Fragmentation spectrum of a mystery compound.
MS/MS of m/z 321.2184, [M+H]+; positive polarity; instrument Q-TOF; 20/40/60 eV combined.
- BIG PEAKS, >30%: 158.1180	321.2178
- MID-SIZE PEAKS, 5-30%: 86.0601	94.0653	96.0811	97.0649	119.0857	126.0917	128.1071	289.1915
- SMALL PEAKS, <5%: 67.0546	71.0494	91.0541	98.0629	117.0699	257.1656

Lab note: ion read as [M+H]+, so M = 321.2184 - 1.0073 = 320.2111 Da.
Note: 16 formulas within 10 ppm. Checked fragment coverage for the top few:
C18H28N2O3 +3.5 ppm, 97%
C12H29N6O2P +6.8 ppm, 87%
C11H25FN8O2 +8.3 ppm, 87%
Consensus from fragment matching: C18H28N2O3 (+3.5 ppm error, RDBE 6).
Proposed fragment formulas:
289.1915 C17H25N2O2+, loss of methanol (CH4O)
158.1180 C8H16NO2+, loss of C10H13NO
126.0917 C7H12NO+, loss of C11H17NO2
94.0653 C6H8N+, loss of C12H21NO3
86.0601 C4H8NO+, loss of C14H21NO2
Explained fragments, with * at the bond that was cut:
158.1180 *CN1CC(OC)CC1COC
86.0601 *CCNC(=O)C*
The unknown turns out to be 2-[(2S,4S)-4-methoxy-2-(methoxymethyl)pyrrolidin-1-yl]-N-[2-(2-methylphenyl)ethyl]acetamide; its formula is C18H28N2O3 and its SMILES is COCC1CC(OC)CN1CC(=O)NCCc1ccccc1C.
